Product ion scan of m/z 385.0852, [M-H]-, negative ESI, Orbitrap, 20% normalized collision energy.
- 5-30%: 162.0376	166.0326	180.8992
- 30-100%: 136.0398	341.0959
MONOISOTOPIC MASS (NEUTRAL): 386.0936. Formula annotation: C19H18N2O5S. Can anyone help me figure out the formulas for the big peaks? 341.0959 C18H17N2O3S-, 162.0376 C9H8NS-, 136.0398 C7H6NO2-. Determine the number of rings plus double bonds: 12. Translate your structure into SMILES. CSc1ccccc1C(=O)NCC1CN(c2ccc3c(c2)OCO3)C(=O)O1.
